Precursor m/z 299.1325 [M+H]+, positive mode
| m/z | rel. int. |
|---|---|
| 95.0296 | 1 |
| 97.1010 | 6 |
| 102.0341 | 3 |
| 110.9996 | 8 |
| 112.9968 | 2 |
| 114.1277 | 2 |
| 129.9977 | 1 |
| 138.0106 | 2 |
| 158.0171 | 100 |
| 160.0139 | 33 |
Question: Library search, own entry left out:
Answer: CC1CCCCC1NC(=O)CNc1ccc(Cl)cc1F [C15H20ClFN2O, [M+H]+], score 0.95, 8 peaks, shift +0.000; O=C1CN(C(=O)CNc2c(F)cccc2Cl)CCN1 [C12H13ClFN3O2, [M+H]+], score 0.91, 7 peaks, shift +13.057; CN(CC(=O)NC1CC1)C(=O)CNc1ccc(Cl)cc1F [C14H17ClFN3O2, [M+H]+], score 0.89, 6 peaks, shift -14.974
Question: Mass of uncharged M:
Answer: 298.1248
Question: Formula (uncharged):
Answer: C15H20ClFN2O
Question: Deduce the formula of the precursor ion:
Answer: C15H21ClFN2O+
Question: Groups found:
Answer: amide; aniline nitrogen; benzene ring; aryl fluoride; aryl chloride
Question: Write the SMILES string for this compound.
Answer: CC1CCC(NC(=O)CNc2ccc(Cl)cc2F)CC1
Question: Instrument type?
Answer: Bruker timsTOF Pro 2
Question: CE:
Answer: 40 eV
Question: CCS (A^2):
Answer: 175.4
